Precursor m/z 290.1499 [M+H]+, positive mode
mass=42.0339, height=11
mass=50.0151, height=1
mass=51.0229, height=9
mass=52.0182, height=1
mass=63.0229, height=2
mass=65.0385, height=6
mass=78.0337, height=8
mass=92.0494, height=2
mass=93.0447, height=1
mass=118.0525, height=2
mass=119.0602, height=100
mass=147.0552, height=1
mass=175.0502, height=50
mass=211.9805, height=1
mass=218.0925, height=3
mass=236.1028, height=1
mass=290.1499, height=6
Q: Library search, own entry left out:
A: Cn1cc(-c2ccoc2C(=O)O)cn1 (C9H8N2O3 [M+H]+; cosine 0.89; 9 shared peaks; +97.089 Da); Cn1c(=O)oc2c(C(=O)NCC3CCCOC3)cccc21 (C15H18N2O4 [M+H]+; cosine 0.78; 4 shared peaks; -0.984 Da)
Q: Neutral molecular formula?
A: C15H19N3O3
Q: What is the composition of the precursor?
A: C15H20N3O3+
Q: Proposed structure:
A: CC1CCOCCN1C(=O)c1ccc(-c2cnn(C)c2)o1
Q: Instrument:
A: Orbitrap ID-X, MSn scans merged into one pseudo-MS2
Q: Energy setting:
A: NCE 20/30/40/60 merged
